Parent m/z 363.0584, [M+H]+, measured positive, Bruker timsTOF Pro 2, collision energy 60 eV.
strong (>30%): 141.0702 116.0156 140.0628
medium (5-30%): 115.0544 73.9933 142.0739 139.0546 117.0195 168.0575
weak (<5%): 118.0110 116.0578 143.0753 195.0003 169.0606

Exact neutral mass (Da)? 362.0507. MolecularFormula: C15H14N4O3S2. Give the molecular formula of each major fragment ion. 141.0702 C11H9+; 140.0628 C11H8+; 139.0546 C11H7+. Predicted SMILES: CS(=O)(=O)Nc1nnc(NC(=O)Cc2ccc3ccccc3c2)s1.
